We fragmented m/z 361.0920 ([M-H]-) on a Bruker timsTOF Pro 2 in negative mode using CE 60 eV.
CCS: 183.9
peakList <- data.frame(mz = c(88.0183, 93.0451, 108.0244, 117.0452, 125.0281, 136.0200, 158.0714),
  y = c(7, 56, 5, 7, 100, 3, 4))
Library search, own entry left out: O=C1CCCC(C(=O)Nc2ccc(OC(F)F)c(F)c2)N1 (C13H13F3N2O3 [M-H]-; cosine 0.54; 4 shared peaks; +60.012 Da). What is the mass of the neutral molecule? 362.0991. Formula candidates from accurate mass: C17H13F3N4O2 (+0.6 ppm), C15H18F3N2O3P (-4.0 ppm), C17H19ClN4OS (+6.8 ppm), C16H19N4O2PS (+7.3 ppm), C13H28Cl2N2OS2 (-7.6 ppm); 119 CHNOPSFCl formulas within 10 ppm. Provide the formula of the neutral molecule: C17H13F3N4O2. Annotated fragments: 158.0714 C9H8N3-, 136.0200 C7H3FNO-, 108.0244 C6H3FN-, 93.0451 C5H5N2-, 88.0183 C6H2N-. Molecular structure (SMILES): Cc1c(C(=O)Nc2ccc(OC(F)F)c(F)c2)cnn1-c1ccccn1.
